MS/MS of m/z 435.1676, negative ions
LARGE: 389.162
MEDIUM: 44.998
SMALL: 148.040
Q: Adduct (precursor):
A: [M+HCOO]-
Q: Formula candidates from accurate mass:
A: C14H24ClFN8O2 (-0.2 ppm), C22H22N4O3 (+0.5 ppm), C14H23F5N4O3 (+0.9 ppm), C20H27N2O4P (-3.7 ppm), C19H28F2O4S (+4.5 ppm); 55 CHNOPSFCl formulas within 5 ppm
Q: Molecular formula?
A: C22H22N4O3
Q: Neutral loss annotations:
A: CH2O2 (formic acid from the adduct) to 389.162
Q: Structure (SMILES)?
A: Cc1nn(CCNC(=O)Cn2c(=O)oc3ccccc32)c(C)c1-c1ccccc1
Q: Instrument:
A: Orbitrap ID-X
Q: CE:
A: NCE 15
